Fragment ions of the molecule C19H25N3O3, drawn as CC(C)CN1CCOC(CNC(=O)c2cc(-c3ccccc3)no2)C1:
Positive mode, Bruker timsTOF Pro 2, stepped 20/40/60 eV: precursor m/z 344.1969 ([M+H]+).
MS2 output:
Faint, up to 5% | 98.061 [C5H8NO+],142.123 [C8H16NO+],146.060 [C9H8NO+],316.201 [C18H26N3O2+]
Moderate, 5 to 30% | 77.039 [C6H5+],100.076 [C5H10NO+],116.050 [C8H6N+],154.123 [C9H16NO+],156.139 [C9H18NO+],227.082 [C13H11N2O2+]
Intense, over 30% | 144.045 [C9H6NO+],344.197 [C19H26N3O3+]
